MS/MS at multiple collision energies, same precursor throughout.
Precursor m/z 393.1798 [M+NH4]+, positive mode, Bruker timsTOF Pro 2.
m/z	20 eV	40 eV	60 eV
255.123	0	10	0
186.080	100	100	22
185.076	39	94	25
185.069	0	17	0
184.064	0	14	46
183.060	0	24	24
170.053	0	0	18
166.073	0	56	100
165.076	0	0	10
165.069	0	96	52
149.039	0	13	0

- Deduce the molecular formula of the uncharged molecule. C18H22ClN5O2
- SMILES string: c1nc2c(nc1C(=O)NC1CC(Cn3cc(Cl)cn3)CC1O)CCCC2
